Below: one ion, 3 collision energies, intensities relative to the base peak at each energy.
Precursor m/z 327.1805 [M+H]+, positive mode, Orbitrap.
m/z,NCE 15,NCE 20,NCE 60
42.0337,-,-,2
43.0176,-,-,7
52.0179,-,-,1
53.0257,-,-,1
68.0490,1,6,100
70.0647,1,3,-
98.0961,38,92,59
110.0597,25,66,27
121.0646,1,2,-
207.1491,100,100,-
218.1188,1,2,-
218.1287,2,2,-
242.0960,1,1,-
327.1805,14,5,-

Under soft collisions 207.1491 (C12H19N2O+) leads; under hard collisions 68.0490 (C4H6N+) leads.
1. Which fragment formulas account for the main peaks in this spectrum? 207.1491 C12H19N2O+, 110.0597 C6H8NO+, 98.0961 C6H12N+, 68.0490 C4H6N+
2. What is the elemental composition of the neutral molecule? C18H22N4O2
3. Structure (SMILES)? Cc1noc(C)c1CN1CCC(COc2cc(C#N)ccn2)CC1
